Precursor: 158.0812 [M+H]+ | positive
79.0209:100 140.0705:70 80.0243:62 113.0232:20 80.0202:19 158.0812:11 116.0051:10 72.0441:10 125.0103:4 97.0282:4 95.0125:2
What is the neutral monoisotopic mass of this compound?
157.0739
Molecular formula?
C7H11NO3
Best-matching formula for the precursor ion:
C7H12NO3+
Can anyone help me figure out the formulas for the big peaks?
140.0705 C7H10NO2+, 113.0232 C5H5O3+, 97.0282 C5H5O2+, 72.0441 C3H6NO+
Neutral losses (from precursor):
H2O (water) to 140.0705; C2H7N (dimethylamine or ethylamine) to 113.0232
Equivalents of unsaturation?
3
Predicted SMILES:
CN(C)C(=O)C1(C(=O)O)CC1
Any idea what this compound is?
1-(dimethylcarbamoyl)cyclopropane-1-carboxylic acid
Instrument:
Orbitrap ID-X
Which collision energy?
NCE 15
